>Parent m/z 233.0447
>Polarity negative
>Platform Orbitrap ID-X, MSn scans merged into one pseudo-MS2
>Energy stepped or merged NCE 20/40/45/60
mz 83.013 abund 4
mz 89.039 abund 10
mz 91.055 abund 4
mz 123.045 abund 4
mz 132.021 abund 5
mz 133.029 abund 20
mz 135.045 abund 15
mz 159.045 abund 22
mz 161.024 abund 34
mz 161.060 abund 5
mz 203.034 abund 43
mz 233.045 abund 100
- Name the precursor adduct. [M-H]-
- Composition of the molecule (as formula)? C12H10O5
- Top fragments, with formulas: 203.034 C11H7O4-; 161.060 C10H9O2-; 161.024 C9H5O3-; 159.045 C10H7O2-; 135.045 C8H7O2-; 133.029 C8H5O2-; 132.021 C8H4O2-
- In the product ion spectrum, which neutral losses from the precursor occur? CH2O (formaldehyde) to 203.034
- Chemical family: Hydroxycoumarins
- What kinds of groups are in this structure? ketone; phenol; alcohol; benzene ring
- Propose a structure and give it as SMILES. c1(CO)cc(O)cc2oc(=O)c(C(C)=O)cc12
- Which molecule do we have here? Armillarisin A
